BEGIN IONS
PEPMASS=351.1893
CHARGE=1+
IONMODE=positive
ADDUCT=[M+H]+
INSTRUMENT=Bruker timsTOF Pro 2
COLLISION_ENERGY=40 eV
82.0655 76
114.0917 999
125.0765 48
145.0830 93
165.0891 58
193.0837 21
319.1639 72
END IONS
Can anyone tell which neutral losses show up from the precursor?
CH4O (methanol) to 319.1639
Candidate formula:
C16H25F3N2O3
What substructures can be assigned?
amide; methoxy; pyrrolidine; trifluoromethyl
Which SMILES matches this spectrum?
COCC1(C(N)=O)CCCN1C(=O)CC1CCC(C(F)(F)F)CC1
